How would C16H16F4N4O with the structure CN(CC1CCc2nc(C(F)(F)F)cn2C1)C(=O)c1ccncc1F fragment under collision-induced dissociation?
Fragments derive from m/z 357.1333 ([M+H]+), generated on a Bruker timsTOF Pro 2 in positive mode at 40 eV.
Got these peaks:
# Large, > 30 %
124.0199 [C6H3FNO+],183.0735,203.0797,337.1277 [C16H16F3N4O+]
# Medium, 5–30 %
96.0250 [C5H3FN+],137.0517,149.0329,155.0623 [C7H8FN2O+],163.0671 [C9H8FN2+],167.0622 [C8H8FN2O+],168.0500,357.1353 [C16H17F4N4O+]
